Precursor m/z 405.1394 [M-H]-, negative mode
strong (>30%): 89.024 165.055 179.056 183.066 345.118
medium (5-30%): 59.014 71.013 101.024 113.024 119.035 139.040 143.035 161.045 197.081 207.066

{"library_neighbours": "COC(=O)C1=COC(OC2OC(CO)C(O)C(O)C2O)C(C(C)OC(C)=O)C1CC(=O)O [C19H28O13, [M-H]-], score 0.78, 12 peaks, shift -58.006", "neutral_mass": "406.1475", "formula": "C17H26O11", "neutral_losses": "C2H4O2 (acetic acid) to 345.118", "diagnostic_ions": "113.024 = hexuronic-acid or hexose ring fragment; 59.014 = acetate or sugar cross-ring ion", "class": "Lipids and lipid-like molecules > Prenol lipids > Terpene glycosides", "name": "8-O-Acetylharpagide", "smiles": "CC(=O)OC1(C)CC(O)C2(O)C=COC(OC3OC(CO)C(O)C(O)C3O)C12", "instrument": "Orbitrap ID-X", "collision_energy": "NCE 15%"}
